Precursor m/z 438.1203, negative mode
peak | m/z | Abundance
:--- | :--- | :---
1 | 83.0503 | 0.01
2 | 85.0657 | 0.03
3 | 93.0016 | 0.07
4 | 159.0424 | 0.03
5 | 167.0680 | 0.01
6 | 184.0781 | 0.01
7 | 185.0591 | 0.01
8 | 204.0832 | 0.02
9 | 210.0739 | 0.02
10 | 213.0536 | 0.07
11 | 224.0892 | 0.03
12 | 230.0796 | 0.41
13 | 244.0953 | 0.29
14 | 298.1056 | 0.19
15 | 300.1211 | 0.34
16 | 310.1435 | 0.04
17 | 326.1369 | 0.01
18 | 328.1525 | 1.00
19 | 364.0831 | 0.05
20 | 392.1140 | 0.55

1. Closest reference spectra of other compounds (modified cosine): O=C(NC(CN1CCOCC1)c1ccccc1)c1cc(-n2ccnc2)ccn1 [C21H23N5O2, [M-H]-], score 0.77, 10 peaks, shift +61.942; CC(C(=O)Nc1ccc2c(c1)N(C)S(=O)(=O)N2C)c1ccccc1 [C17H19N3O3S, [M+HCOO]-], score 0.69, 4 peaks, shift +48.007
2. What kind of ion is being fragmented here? [M+HCOO]-
3. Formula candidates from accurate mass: C17H22F3NO4S (-0.2 ppm), C21H20N3O3P (-5.4 ppm), C13H22ClFN7O2P (-6.2 ppm); 137 CHNOPSFCl formulas within 10 ppm
4. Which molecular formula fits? C17H22F3NO4S
5. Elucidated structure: C1CS(=O)(=O)CCC1(O)CNC(=O)C(C)Cc1cccc(C(F)(F)F)c1
6. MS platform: Bruker timsTOF Pro 2
7. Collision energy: 40 eV
8. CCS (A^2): 195.9
